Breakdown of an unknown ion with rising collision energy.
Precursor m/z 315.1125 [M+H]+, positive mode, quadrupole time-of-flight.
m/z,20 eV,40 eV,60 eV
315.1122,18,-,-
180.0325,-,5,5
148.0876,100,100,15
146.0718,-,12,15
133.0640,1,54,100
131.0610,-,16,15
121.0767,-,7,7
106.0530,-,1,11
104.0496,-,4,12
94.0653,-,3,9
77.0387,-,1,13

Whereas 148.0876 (C8H10N3+) is the most intense fragment under gentle conditions, 133.0640 (C7H7N3+) prevails under harsh ones.
fragments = 148.0876 C8H10N3+, 146.0718 C8H8N3+, 133.0640 C7H7N3+, 131.0610 C8H7N2+, 106.0530 C6H6N2+, 104.0496 C7H6N+
formula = C15H15ClN6
smiles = Cc1nc(N2CCCC2c2ccc(N)nn2)c(Cl)cc1C#N
name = 6-[2-(6-aminopyridazin-3-yl)pyrrolidin-1-yl]-5-chloro-2-methylpyridine-3-carbonitrile
